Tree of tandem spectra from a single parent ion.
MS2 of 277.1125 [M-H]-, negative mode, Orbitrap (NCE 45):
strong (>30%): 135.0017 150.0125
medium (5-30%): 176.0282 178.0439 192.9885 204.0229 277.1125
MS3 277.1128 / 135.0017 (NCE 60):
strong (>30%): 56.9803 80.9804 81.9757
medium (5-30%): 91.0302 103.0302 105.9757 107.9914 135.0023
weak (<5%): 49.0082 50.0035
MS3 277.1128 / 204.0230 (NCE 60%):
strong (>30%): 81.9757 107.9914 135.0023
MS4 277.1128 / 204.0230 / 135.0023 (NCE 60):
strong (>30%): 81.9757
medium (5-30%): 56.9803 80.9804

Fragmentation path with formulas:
C13H17N4OS-, minus C7H14N2O gives C6H3N2S-
C13H17N4OS-, minus C4H11N gives C9H6N3OS-, minus C3H3NO gives C6H3N2S-
Formula: C13H18N4OS
Smiles: CC(Nc1ncnc2ccsc12)C(=O)NC(C)(C)C
